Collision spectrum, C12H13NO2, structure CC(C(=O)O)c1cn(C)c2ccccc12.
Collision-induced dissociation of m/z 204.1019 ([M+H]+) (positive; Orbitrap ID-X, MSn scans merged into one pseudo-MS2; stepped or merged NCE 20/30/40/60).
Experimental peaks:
strong (>30%): 158.096 143.073
medium (5-30%): 115.054 91.054 117.057 131.073 204.102 130.065 142.065 117.070
weak (<5%): 116.062 89.038
